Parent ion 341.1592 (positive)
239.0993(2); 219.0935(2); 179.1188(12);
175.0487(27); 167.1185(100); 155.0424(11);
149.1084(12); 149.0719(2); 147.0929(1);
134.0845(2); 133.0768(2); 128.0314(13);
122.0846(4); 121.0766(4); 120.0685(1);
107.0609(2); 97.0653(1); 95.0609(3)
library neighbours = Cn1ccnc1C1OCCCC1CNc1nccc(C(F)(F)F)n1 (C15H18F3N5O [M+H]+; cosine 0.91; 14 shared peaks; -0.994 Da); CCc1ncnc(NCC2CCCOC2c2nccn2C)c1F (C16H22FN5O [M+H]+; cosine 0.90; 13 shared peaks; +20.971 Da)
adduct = [M+H]+
candidate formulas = C16H19F3N4O (+2.4 ppm), C16H22F2N4S (-4.1 ppm), C14H24N6S2 (+4.5 ppm), C13H23F3N4OS (-7.5 ppm); 49 CHNOPSFCl formulas within 10 ppm
formula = C16H19F3N4O
precursor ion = C16H20F3N4O+
fragments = 179.1188 C10H15N2O+, 175.0487 C7H6F3N2+, 167.1185 C9H15N2O+
groups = pyridine, imidazole, trifluoromethyl
smiles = n1(C)ccnc1C1OCCCC1CNc1ncccc1C(F)(F)F
instrument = Bruker timsTOF Pro 2
collision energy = 40 eV
ccs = 170.7
